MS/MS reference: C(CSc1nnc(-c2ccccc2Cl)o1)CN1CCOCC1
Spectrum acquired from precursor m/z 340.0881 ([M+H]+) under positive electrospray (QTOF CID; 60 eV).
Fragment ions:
Strong (above 30% of base peak) at m/z 100.0762.
Medium (5-30%) at m/z 70.0660; 87.9858; 116.0171; 126.0921; 128.1073; 160.0801.
Weak (below 5%) at m/z 72.0808; 73.0115; 86.0606; 88.0222; 98.0606; 98.0972; 114.0920.
